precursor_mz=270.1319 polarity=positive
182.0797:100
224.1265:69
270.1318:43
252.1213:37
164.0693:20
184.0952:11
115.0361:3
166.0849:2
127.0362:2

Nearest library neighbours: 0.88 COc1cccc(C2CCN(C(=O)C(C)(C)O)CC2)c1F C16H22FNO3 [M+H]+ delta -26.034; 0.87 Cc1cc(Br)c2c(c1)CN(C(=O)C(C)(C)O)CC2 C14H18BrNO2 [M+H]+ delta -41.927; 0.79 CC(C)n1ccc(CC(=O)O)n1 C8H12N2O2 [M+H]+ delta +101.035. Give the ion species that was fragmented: [M+H]+. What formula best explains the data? C11H18F3NO3. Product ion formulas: 252.1213 C11H17F3NO2+, 224.1265 C10H17F3NO+, 184.0952 C7H13F3NO+, 182.0797 C7H11F3NO+, 164.0693 C7H9F3N+. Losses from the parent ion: H2O (water) to 252.1213. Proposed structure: CC(C)(O)C(=O)N1CCCC(O)(C(F)(F)F)CC1. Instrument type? Bruker timsTOF Pro 2. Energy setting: stepped 20/40/60 eV. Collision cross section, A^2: 152.2.
